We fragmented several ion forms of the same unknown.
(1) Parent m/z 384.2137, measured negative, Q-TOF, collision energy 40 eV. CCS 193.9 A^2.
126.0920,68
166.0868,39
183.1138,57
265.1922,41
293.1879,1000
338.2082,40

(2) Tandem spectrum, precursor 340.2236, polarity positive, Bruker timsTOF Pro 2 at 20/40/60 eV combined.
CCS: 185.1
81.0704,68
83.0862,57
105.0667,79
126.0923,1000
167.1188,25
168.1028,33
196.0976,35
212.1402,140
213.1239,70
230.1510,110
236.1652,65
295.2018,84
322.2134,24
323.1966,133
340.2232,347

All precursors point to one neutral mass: 339.2155 from 384.2137 as [M+HCOO]-, 339.2163 from 340.2236 as [M+H]+.
1. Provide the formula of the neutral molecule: C17H29N3O4
2. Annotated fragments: from the [M+HCOO]- precursor, 338.2082 C17H28N3O4-; 293.1879 C16H25N2O3-; 265.1922 C15H25N2O2-; 183.1138 C9H15N2O2-; 126.0920 C7H12NO-
3. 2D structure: NC(=O)C(O)CNC(=O)C1CCC(NC(=O)CC2CCCC2)CC1
